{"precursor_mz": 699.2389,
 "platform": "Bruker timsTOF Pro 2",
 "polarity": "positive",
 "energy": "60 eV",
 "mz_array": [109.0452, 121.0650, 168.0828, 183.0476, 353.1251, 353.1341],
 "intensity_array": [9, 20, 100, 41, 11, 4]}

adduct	[2M+H]+
neutral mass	349.1148
formula	C18H20FNO3S
diagnostic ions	109.0452 = fluorobenzyl
smiles	c1c(F)cccc1CC(=O)N(C)C(C)c1ccc(S(C)(=O)=O)cc1
